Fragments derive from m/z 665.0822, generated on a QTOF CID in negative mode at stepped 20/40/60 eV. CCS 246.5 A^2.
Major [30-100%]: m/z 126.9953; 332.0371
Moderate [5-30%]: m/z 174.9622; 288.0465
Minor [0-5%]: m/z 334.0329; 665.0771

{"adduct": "[2M-H]-", "formula": "C13H16ClNO5S", "smiles": "CC1CCC(O)CN1S(=O)(=O)c1ccc(C(=O)O)c(Cl)c1", "name": "rac-2-chloro-4-{[(2R,5R)-5-hydroxy-2-methylpiperidin-1-yl]sulfonyl}benzoic acid"}
